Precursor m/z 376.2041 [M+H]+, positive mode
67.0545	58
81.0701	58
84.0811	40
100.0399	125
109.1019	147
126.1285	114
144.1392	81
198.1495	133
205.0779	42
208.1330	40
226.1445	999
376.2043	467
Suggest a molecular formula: C20H26FN3O3. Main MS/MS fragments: 198.1495 C11H20NO2+; 144.1392 C8H18NO+; 126.1285 C8H16N+; 109.1019 C8H13+; 81.0701 C6H9+. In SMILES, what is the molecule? CCC1(CO)CCN(C(=O)CCc2nc(-c3ccc(F)c(C)c3)no2)CC1. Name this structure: 1-[4-ethyl-4-(hydroxymethyl)piperidin-1-yl]-3-[3-(4-fluoro-3-methylphenyl)-1,2,4-oxadiazol-5-yl]propan-1-one. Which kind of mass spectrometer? Bruker timsTOF Pro 2. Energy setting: stepped 20/40/60 eV. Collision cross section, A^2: 197.2.
